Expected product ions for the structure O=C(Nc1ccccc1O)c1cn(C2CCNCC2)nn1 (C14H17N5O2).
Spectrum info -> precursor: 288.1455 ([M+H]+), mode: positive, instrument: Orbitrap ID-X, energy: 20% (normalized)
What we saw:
peak_mz: 55.0540 56.0493 82.0648 84.0804 177.0657 288.1456
rel. int.: 3.0 9.7 6.2 100.0 2.6 2.9
assignment: [C4H7+] [C3H6N+] [C5H8N+] [C5H10N+] - [C14H18N5O2+]
